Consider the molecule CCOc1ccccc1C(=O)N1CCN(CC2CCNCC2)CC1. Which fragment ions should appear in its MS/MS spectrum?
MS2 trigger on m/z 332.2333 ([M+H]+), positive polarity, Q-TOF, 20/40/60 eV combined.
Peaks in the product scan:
strong (>30%) | 98.097 332.233
medium (5-30%) | 121.030 121.066 131.050 149.061
weak (<5%) | 93.034 103.055
